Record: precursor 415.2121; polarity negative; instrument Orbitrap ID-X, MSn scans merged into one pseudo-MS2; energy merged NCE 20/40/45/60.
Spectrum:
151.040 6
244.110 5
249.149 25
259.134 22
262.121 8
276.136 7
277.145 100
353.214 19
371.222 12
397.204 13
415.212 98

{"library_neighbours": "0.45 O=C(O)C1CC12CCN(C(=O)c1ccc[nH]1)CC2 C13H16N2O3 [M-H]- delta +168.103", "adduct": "[M-H]-", "candidate_formulas": "C20H36F4S2 (-0.2 ppm), C24H32O6 (-1.2 ppm), C19H32F4O5 (+1.9 ppm); 49 CHNOPSFCl formulas within 5 ppm", "formula": "C24H32O6", "fragments": "277.145 C16H21O4-; 259.134 C16H19O3-; 249.149 C15H21O3-", "groups": "ketone, alcohol, steroid-type tetracycle", "smiles": "CC12CCC(O)CC1CCC1C2C(=O)C(O)C2(C)C(c3ccc(=O)oc3)CCC12O", "reported_from": "Bufo gargarizans, Bufo bufo"}
